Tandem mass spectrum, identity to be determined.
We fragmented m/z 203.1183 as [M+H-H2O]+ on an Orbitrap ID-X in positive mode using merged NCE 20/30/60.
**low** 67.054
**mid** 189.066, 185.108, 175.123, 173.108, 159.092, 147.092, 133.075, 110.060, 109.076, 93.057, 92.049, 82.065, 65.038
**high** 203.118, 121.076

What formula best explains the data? C12H16N2O2. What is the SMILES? c1(C)ccc(N2CCC(C(=O)O)CC2)nc1.
